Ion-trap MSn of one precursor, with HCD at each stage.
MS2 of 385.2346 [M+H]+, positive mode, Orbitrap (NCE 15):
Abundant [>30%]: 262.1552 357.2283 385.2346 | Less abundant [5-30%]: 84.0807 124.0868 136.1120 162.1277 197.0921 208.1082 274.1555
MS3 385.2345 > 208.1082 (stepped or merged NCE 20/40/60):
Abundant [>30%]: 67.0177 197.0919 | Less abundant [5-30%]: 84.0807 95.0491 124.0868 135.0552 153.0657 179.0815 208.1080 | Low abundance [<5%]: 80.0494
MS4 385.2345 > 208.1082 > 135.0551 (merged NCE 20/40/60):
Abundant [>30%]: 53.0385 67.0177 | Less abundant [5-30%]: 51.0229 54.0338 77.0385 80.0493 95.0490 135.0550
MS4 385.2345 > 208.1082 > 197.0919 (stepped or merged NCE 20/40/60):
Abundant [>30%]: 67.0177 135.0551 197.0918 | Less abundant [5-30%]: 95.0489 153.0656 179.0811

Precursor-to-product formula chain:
C20H29N6O2+ -(C10H15N3)-> C10H14N3O2+ -(C3H7NO)-> C7H7N2O+
Which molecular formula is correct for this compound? C20H28N6O2. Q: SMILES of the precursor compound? c12c(C(=O)N3CCC(n4nnc5c4CCCC5)CC3)n[nH]c1C(C)OC(C)C2.
